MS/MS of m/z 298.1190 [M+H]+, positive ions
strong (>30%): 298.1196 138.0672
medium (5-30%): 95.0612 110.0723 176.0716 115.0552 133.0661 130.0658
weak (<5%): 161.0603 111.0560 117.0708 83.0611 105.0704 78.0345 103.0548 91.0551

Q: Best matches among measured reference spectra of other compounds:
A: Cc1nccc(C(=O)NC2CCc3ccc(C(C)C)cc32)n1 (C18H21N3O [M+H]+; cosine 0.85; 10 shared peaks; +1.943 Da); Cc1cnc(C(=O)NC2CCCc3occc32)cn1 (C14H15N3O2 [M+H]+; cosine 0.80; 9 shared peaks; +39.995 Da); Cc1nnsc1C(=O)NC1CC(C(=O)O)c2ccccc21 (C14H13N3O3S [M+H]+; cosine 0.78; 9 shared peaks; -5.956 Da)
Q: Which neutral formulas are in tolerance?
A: C16H15N3O3 (+1.3 ppm), C11H18F3N3OS (-1.8 ppm), C12H19F3NO2P (+3.9 ppm), C11H15F4N3O2 (+5.7 ppm); 32 CHNOPSFCl formulas within 10 ppm
Q: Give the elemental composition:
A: C16H15N3O3
Q: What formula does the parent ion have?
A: C16H16N3O3+
Q: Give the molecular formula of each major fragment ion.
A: 176.0716 C10H10NO2+, 161.0603 C10H9O2+, 138.0672 C6H8N3O+, 133.0661 C9H9O+, 130.0658 C9H8N+, 115.0552 C9H7+, 110.0723 C5H8N3+, 95.0612 C5H7N2+
Q: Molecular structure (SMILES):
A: Cc1cc(C(=O)NC2CC(C(=O)O)c3ccccc32)ncn1
Q: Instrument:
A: Bruker timsTOF Pro 2
Q: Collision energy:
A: stepped 20/40/60 eV
Q: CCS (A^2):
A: 175.0
